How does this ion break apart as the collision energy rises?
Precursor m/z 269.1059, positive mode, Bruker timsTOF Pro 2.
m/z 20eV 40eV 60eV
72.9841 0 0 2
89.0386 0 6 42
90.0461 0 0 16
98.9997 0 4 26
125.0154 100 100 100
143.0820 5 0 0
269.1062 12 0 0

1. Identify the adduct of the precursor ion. [M+H]+
2. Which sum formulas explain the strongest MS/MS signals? 125.0154 C7H6Cl+, 90.0461 C7H6+, 89.0386 C7H5+
3. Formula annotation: C13H17ClN2O2
4. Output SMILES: O=C(COCc1ccccc1Cl)N1CCNCC1
5. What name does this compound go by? 2-[(2-chlorophenyl)methoxy]-1-(piperazin-1-yl)ethan-1-one
